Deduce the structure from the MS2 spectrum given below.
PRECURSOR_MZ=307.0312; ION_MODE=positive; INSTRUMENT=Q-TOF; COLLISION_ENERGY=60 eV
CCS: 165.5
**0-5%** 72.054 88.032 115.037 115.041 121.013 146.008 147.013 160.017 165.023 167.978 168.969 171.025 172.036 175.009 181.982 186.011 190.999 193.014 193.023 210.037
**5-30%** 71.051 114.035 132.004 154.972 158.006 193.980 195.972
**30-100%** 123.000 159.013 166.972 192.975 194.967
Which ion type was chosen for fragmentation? [M+H]+. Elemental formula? C14H11ClN2O2S. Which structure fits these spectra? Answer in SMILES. C1COC(c2nnc(-c3sc4ccccc4c3Cl)o2)C1.
